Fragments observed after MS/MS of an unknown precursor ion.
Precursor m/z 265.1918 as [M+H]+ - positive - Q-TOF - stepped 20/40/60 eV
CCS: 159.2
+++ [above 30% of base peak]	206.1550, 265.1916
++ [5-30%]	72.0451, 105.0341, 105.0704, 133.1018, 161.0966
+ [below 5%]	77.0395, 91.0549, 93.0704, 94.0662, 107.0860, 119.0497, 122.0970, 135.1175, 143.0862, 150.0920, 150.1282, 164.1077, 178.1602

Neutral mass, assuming [M+H]+: 265.1918 - 1.0073 = 264.1845 Da.
Of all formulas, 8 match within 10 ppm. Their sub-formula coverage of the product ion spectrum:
C15H24N2O2 +2.8 ppm, 95%
C10H25ClN6 +6.1 ppm, 64%
C8H21FN8O +8.7 ppm, 83%
C15H24N2O2 explains the most fragment signal, so it is taken as the formula (+2.8 ppm, 5 rings plus double bonds).
Explained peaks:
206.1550 C13H20NO+, loss of C2H5NO
178.1602 C12H20N+, loss of C3H5NO2
161.0966 C11H13O+, loss of C4H12N2O
150.0920 C9H12NO+, loss of C6H13NO
135.1175 C10H15+, loss of C5H10N2O2
133.1018 C10H13+, loss of C5H12N2O2
94.0662 C6H8N+, loss of C9H17NO2
72.0451 C3H6NO+, loss of C12H19NO
Spectrum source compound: CC(=O)NC12CC3CC(C1)CC(C(=O)N(C)C)(C3)C2, C15H24N2O2.
